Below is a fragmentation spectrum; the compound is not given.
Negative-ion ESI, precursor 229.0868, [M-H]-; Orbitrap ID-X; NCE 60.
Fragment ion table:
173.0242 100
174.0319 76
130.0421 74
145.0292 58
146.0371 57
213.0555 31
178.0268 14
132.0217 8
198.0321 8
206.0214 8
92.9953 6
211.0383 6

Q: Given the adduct [M-H]-, what is the neutral mass? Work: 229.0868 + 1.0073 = 230.0941 Da.
How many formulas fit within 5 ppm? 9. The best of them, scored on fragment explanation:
C12H16F2S 0.0 ppm, 48%
C14H14O3 -0.9 ppm, 93%
C6H16ClFN4O2 -2.2 ppm, 61%
Top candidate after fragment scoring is C14H14O3 at -0.9 ppm with RDBE 8.
Proposed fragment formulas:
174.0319 C10H6O3-, loss of C4H7
173.0242 C10H5O3-, loss of butene (C4H8)
146.0371 C9H6O2-, loss of C5H7O
145.0292 C9H5O2-, loss of C5H8O
130.0421 C9H6O-, loss of C5H7O2
Fragment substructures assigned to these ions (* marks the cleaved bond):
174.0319 *Cc1cc2ccc(=O)oc2cc1O
173.0242 *Cc1cc2ccc(=O)oc2cc1O
146.0371 *c1cc2ccc(=O)oc2cc1*
145.0292 *c1cc2ccc(=O)oc2cc1*
What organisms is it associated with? Angelica gigas, Brosimum rubescens, Citrus sulcata, Citrus medica and 5 more
Compound: Demethylsuberosin. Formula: C14H14O3. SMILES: CC(C)=CCc1cc2ccc(=O)oc2cc1O.
